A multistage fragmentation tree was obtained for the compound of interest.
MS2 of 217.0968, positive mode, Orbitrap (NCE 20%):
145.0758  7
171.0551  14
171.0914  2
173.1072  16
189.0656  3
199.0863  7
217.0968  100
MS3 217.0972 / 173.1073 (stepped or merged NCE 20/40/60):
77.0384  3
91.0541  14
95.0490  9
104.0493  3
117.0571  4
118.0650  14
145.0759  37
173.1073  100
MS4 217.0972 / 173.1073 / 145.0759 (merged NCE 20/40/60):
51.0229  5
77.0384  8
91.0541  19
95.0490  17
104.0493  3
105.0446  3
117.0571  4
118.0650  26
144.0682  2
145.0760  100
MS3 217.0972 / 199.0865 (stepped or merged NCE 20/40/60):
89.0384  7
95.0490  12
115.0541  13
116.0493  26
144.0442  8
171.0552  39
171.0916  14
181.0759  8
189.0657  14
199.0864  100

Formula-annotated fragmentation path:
C12H13N2O2+, minus CO2 gives C11H13N2+, minus C2H4 gives C9H9N2+
C12H13N2O2+, minus H2O gives C12H11N2O+
{"adduct": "[M+H]+", "formula": "C12H12N2O2", "smiles": "CCn1ncc(C(=O)O)c1-c1ccccc1"}
